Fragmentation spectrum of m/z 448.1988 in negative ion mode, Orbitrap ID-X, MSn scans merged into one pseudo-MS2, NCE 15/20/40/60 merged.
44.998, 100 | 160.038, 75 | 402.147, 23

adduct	[M+HCOO]-
neutral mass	403.2008
candidate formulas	C23H25N5O2 (-0.6 ppm), C20H29ClF3N3 (+1.0 ppm), C20H31F2NO3S (+3.3 ppm), C14H33N3O8S (+4.4 ppm); 39 CHNOPSFCl formulas within 5 ppm
formula	C23H25N5O2
smiles	Cc1noc(C)c1CC(=O)N1CC2CN(c3ccc(-c4ccccc4)nn3)CC2C1
